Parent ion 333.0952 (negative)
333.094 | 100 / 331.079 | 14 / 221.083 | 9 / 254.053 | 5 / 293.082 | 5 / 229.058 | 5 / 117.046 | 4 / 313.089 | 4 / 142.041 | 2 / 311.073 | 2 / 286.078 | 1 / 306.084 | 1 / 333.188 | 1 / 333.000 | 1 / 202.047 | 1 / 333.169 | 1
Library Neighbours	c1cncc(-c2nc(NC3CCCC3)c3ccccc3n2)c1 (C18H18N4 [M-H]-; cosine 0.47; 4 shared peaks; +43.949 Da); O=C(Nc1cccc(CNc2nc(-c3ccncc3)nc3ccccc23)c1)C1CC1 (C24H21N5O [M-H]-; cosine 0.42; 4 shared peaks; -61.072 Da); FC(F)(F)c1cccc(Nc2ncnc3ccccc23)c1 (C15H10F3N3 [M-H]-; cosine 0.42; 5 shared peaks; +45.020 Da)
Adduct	[M-H]-
Formula	C19H12F2N4
Fragments	313.089 C19H10FN4-, 293.082 C19H9N4-, 254.053 C14H6F2N3-, 221.083 C13H9N4-
Smiles	Fc1ccc(Nc2nc(-c3ccncc3)nc3ccccc23)cc1F
Instrument	Orbitrap ID-X
Collision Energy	merged NCE 20/60
